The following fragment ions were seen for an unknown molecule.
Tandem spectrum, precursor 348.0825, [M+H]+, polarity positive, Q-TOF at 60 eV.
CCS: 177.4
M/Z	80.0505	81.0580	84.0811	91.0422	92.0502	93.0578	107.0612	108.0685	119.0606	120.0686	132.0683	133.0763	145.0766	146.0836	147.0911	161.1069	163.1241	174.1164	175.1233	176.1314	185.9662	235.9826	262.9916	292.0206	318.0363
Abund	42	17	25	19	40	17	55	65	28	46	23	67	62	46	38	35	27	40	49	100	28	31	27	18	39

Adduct [M+H]+ -> M = 348.0825 - 1.0073 = 347.0752 Da
The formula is C15H18BrN5 (+1.9 ppm, RDBE 9).
Reading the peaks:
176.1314 C11H16N2+, loss of C4H3BrN3
175.1233 C11H15N2+, loss of C4H4BrN3
146.0836 C9H10N2+, loss of C6H9BrN3
145.0766 C9H9N2+, loss of C6H10BrN3
133.0763 C8H9N2+, loss of C7H10BrN3
120.0686 C7H8N2+, loss of C8H11BrN3
108.0685 C6H8N2+, loss of C9H11BrN3
107.0612 C6H7N2+, loss of C9H12BrN3
80.0505 C5H6N+, loss of C10H13BrN4
Fragment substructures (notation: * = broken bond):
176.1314 *Cc1ccnc(N2CCCCC2)c1
175.1233 *Cc1ccnc(N2CCCCC2)c1
108.0685 *NCc1ccnc(*)c1
107.0612 *NCc1ccnc(*)c1
Pretty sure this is Brc1cnc(NCc2ccnc(N3CCCCC3)c2)nc1 - formula checks out as C15H18BrN5.
